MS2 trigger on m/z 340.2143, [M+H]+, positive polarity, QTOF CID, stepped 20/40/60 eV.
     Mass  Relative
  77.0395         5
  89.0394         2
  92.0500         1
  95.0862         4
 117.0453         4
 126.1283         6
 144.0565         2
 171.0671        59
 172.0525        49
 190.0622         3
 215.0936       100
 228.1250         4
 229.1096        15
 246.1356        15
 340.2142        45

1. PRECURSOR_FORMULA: C19H26N5O+
2. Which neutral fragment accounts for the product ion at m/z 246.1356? C7H10
3. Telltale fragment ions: 77.0395 = phenyl
4. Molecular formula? C19H25N5O
5. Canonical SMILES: C1CCCCC12CN(C)CCN2C(=O)c1ncn(-c2ccccc2)n1
